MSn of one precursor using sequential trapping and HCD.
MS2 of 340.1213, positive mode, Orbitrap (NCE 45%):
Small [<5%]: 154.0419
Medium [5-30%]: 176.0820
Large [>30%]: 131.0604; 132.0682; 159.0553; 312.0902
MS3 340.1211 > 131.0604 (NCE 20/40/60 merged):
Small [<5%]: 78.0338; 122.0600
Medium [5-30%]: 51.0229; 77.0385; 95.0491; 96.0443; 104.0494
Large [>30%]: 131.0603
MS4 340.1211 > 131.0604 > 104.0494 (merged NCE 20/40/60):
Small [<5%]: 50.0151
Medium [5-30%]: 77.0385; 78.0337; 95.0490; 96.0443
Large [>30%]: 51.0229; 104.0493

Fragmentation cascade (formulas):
C19H19ClN3O+ -(C11H12ClNO)-> C8H7N2+ -(CHN)-> C7H6N+
- Adduct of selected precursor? [M+H]+
- Suggest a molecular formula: C19H18ClN3O
- In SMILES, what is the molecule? O=C(Cc1c[nH]c2ncccc12)NC1(c2ccc(Cl)cc2)CCC1
